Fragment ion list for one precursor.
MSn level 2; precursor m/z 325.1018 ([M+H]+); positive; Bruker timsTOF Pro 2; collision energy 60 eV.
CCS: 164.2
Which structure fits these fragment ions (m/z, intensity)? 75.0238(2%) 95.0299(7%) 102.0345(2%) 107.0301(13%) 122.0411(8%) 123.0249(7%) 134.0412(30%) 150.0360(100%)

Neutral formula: C15H17FN2O3S. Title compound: 5-[(4-fluoro-1H-indol-3-yl)sulfonyl]-8-oxa-5-azaspiro[3.5]nonane. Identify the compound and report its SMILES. O=S(=O)(c1c[nH]c2cccc(F)c12)N1CCOCC12CCC2.
